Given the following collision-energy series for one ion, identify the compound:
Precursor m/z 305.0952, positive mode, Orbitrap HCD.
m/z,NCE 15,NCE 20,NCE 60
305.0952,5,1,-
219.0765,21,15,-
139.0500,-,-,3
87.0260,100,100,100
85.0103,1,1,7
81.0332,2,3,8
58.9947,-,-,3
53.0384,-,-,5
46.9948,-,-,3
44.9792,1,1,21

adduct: [M+H]+
fragments: 219.0765 C11H11N2O3+, 87.0260 C4H7S+, 44.9792 CHS+
formula: C15H16N2O3S
smiles: C1SCCC1Oc1cc(C(=O)NCc2ccco2)ccn1
